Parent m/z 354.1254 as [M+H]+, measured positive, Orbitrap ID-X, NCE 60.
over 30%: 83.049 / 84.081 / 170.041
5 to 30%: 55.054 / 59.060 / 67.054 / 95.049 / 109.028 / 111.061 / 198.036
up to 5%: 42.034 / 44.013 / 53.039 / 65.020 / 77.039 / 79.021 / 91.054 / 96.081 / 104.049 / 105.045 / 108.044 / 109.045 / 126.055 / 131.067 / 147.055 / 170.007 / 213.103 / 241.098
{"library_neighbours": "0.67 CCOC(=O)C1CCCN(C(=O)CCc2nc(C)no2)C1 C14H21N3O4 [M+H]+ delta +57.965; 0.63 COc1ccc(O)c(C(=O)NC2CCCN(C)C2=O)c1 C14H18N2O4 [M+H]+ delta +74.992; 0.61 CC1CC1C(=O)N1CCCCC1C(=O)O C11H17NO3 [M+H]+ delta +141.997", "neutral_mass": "353.1187", "formula": "C16H17F2N3O4", "fragments": "198.036 C9H6F2NO2+, 170.041 C8H6F2NO+, 95.049 C6H7O+, 84.081 C5H10N+, 83.049 C5H7O+", "diagnostic_ions": "77.039 = phenyl", "smiles": "C1CCC(NC(=O)CN2C(=O)C(F)(F)Oc3ccccc32)(C(N)=O)C1"}
